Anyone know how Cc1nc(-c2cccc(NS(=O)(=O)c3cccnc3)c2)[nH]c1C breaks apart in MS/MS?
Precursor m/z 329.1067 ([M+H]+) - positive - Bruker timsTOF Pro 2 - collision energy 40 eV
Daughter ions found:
| mass/charge | Rel. Int. | assignment |
| --- | --- | --- |
| 146.085 | 2 |  |
| 160.100 | 47 |  |
| 186.103 | 9 | C11H12N3+ |
| 187.111 | 100 |  |
Ion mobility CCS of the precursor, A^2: 177.2
